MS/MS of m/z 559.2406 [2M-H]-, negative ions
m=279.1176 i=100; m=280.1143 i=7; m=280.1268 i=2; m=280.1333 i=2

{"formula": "C14H20N2O2S", "instrument": "Bruker timsTOF Pro 2", "collision_energy": "20 eV", "ccs": "230.6"}
